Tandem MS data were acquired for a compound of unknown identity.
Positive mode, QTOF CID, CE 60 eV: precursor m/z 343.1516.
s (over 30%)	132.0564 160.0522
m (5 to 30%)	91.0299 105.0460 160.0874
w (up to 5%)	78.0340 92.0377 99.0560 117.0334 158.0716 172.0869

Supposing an [M+H]+ ion, M works out to 343.1516 - 1.0073 = 342.1443 Da.
Note: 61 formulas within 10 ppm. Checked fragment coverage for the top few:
C16H18N6O3 +0.8 ppm, 100%
C16H26N2O2S2 +2.2 ppm, 100%
C13H19FN6O4 -2.5 ppm, 100%
C11H19ClN10O +3.3 ppm, 100%
C15H22N2O7 +4.7 ppm, 100%
Fragments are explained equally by C16H18N6O3 and C15H22N2O7; identified formula C16H18N6O3 (+0.8 ppm, RDBE 11).
So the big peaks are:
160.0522 C8H6N3O+, loss of C8H13N3O2
132.0564 C7H6N3+, loss of C9H13N3O3
105.0460 C6H5N2+, loss of C10H14N4O3
91.0299 C5H3N2+, loss of C11H16N4O3
Substructure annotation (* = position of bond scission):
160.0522 *C(=O)c1cnc2c(c1)ncn2C
132.0564 *c1cnc2c(c1)ncn2C
Answer: 3-methyl-N-[(3S,4S)-4-[(1-methyl-1H-pyrazol-4-yl)oxy]oxolan-3-yl]-3H-imidazo[4,5-b]pyridine-6-carboxamide; C16H18N6O3; Cn1cc(OC2COCC2NC(=O)c2cnc3c(c2)ncn3C)cn1
